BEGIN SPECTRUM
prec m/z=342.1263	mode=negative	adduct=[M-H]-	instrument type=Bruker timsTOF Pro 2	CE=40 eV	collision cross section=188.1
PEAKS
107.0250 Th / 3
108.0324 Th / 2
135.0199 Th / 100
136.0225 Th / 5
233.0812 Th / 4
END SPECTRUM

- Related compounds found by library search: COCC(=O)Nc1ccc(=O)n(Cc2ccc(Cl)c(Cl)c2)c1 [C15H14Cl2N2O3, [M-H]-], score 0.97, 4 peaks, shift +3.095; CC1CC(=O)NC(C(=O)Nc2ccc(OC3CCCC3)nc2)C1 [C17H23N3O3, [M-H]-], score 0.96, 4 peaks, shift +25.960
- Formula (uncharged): C18H18FN3O3
- Determine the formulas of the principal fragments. 233.0812 C11H11N3O3-; 135.0199 C6H3N2O2-; 107.0250 C5H3N2O-
- Sum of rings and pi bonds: 11
- Molecular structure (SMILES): O=C(CN1CCCC1=O)Nc1ccc(=O)n(Cc2cccc(F)c2)c1
- Name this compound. N-{1-[(3-fluorophenyl)methyl]-6-oxo-1,6-dihydropyridin-3-yl}-2-(2-oxopyrrolidin-1-yl)acetamide
